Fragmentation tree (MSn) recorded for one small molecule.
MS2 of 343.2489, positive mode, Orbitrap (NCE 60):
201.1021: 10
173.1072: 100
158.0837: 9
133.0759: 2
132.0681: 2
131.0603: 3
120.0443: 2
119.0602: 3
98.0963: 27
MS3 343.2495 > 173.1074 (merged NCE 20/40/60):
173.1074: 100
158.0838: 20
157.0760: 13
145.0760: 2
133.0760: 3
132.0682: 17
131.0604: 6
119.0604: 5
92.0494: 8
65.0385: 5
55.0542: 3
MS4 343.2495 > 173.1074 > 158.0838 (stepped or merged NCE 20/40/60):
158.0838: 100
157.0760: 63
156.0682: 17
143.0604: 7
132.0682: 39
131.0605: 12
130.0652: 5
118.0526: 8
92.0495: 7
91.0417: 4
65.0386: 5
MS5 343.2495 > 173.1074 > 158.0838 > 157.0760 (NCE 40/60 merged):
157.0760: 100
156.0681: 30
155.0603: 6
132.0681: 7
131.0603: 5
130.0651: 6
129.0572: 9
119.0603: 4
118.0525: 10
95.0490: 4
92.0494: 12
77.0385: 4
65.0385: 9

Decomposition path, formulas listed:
C20H31N4O+ -(C9H18N2O)-> C11H13N2+ -(CH3)-> C10H10N2+ -(H)-> C10H9N2+
{"adduct": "[M+H]+", "formula": "C20H30N4O", "smiles": "CN(C)CC1CCN(C(=O)C(C)(C)Cc2nc3ccccc3[nH]2)CC1"}
